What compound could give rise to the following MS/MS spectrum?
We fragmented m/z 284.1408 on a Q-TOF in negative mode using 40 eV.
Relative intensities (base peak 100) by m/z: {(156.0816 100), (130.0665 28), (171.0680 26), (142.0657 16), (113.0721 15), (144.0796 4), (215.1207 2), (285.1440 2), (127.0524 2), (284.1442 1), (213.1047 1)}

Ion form [M-H]-; neutral M computed as 284.1408 + 1.0073 = 285.1481.
Only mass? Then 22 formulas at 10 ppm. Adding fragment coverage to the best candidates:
C7H21FN7O2P +0.8 ppm, 86%
C16H19N3O2 +1.2 ppm, 99%
C8H23N5O4S +3.5 ppm, 71%
C9H16FN9O +6.6 ppm, 83%
C14H18F3N3 +9.8 ppm, 74%
The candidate C16H19N3O2 wins on explained fragment intensity; error +1.2 ppm, RDBE 9.
The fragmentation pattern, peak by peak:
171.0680 C11H9NO-, loss of C5H9N2O
156.0816 C11H10N-, loss of C5H8N2O2
142.0657 C10H8N-, loss of C6H10N2O2
130.0665 C9H8N-, loss of C7H10N2O2
113.0721 C5H9N2O-, loss of C11H9NO
These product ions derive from CCN1CN(C(=O)Cc2c[nH]c3c(C)cccc23)CC1=O, molecular formula C16H19N3O2.
